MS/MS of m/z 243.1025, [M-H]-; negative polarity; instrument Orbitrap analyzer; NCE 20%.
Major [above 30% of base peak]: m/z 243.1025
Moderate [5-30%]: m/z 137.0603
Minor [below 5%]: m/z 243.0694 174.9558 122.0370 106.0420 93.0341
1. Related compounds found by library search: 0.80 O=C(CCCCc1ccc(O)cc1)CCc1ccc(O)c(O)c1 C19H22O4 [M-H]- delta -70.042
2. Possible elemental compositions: C15H16O3 (-0.7 ppm), C10H19F3OS (-4.5 ppm), C10H16F4O2 (+4.6 ppm); 9 CHNOPSFCl formulas within 5 ppm
3. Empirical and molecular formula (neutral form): C15H16O3
4. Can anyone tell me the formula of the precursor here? C15H15O3-
5. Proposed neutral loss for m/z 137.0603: C7H6O
6. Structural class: Stilbenes
7. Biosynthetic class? Shikimates and Phenylpropanoids / Stilbenoids / Monomeric stilbenes
8. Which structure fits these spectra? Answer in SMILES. COc1cc(O)cc(CCc2ccccc2O)c1
9. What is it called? Batatasin IV
10. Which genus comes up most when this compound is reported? Dioscorea
